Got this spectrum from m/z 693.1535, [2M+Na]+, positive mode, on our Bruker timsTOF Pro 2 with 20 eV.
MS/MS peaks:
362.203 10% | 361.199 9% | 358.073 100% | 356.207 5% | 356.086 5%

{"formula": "C17H10FN5O2"}
